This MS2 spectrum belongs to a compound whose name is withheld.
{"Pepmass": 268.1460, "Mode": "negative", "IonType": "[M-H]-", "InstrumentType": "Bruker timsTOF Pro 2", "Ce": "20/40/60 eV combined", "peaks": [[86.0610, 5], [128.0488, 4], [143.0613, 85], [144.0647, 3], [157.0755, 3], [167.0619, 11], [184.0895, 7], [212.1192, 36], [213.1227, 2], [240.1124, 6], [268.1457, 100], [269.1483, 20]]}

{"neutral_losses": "C2H4 (ethylene) to 240.1124", "formula": "C16H19N3O", "smiles": "CCC(=O)N1CCC(Nc2ccnc3ccccc23)C1"}
